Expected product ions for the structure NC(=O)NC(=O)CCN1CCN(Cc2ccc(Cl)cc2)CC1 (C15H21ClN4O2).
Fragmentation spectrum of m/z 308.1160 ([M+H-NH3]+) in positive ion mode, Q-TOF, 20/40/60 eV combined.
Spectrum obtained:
84.068 : 2; 89.038 : 12; 97.076 : 4; 99.000 : 6; 99.092 : 3; 125.016 : 100; 182.093 : 4; 223.100 : 16; 308.117 : 28
Ion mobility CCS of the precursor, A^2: 176.3
